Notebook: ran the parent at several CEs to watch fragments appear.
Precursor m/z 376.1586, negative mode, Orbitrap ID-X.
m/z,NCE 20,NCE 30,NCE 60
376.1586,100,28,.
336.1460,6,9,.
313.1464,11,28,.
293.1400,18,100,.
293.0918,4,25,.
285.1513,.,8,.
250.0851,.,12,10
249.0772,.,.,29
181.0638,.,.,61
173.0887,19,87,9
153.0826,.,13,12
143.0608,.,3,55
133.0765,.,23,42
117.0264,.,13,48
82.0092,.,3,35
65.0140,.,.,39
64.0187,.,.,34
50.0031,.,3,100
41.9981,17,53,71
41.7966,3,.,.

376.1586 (C18H20F2N5O2-) rules the low-energy spectrum, and 50.0031 (C3N-) rules the high-energy one.
Question: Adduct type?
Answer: [M-H]-
Question: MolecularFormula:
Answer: C18H21F2N5O2
Question: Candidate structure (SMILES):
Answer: CC(C)Cn1ncc(C(=O)Nc2ccc3c(c2)CCN3C(N)=O)c1C(F)F
